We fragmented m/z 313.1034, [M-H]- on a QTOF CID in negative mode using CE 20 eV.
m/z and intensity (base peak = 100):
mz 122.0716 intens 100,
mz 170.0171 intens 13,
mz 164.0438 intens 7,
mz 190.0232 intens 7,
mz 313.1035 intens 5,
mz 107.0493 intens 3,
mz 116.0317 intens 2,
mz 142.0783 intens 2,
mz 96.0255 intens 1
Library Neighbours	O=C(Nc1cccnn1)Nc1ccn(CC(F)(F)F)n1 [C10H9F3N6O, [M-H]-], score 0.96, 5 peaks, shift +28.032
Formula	C12H13F3N6O
Rdbe	8
Smiles	CCc1ncc(NC(=O)Nc2ccn(CC(F)(F)F)n2)cn1
